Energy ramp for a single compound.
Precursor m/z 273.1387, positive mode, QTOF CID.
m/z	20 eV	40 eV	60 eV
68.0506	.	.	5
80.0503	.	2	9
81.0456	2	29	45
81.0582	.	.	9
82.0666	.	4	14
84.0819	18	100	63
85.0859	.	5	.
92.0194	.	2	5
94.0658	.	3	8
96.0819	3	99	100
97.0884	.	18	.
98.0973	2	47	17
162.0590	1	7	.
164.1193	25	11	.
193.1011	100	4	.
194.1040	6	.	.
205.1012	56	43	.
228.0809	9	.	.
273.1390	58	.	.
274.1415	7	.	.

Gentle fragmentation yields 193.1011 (C7H17N2O2S+) as the main ion, while stronger fragmentation makes 96.0819 (C6H10N+) the main ion.
In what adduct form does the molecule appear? [M+H]+. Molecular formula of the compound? C11H20N4O2S. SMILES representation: c1cnc(CN2CCCC(S(=O)(=O)N(C)C)C2)[nH]1.
